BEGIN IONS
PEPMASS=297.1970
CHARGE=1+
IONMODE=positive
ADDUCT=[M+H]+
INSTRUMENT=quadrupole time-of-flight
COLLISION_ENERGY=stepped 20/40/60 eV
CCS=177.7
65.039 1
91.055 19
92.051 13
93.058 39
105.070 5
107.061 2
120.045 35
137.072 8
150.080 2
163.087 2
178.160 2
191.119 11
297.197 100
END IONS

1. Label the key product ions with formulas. 120.045 C7H6NO+; 93.058 C6H7N+; 91.055 C7H7+
2. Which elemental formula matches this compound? C19H24N2O
3. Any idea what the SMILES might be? CC(C)C(CNC(=O)Cc1cccnc1)Cc1ccccc1
